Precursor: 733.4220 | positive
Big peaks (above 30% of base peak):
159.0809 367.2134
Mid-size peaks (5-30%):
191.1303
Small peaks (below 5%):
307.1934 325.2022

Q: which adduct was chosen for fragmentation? [2M+H]+. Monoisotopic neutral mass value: 366.2056. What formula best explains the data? C21H26N4O2. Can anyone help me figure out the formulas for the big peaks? 367.2134 C21H27N4O2+, 191.1303 C10H15N4+, 159.0809 C11H11O+. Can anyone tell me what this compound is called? N-{3-[1-(5,6,7,8-tetrahydronaphthalene-2-carbonyl)piperidin-3-yl]-1H-pyrazol-4-yl}acetamide. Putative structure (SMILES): CC(=O)Nc1c[nH]nc1C1CCCN(C(=O)c2ccc3c(c2)CCCC3)C1. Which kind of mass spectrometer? Bruker timsTOF Pro 2. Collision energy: stepped 20/40/60 eV. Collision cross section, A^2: 276.2.
